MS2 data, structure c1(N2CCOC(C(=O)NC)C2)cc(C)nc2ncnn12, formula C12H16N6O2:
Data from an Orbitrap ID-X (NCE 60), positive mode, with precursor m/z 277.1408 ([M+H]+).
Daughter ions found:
109.0508 (100)
176.0933 (58) C8H10N5+
162.0775 (55) C7H8N5+
149.0823 (47)
149.0695 (25) C6H7N5+
134.0713 (15)
67.0289 (15) C3H3N2+
108.0555 (14)
135.0666 (12) C6H7N4+
107.0602 (12) C6H7N2+
125.0709 (11) C6H9N2O+
218.1040 (11) C10H12N5O+
58.0650 (10) C3H8N+
148.0744 (10)
58.0287 (10) C2H4NO+
66.0337 (8) C4H4N+
175.0617 (8) C8H7N4O+
122.0587 (7)
150.0777 (7) C6H8N5+
92.0494 (6)
